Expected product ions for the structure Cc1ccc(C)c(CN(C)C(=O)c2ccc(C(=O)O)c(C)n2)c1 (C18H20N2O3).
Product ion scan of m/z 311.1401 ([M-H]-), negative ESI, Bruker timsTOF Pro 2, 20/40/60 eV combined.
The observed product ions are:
92.0498, 7; 149.0723, 100; 174.0922, 3; 267.1497, 13; 311.1393, 13
CCS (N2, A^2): 197.9
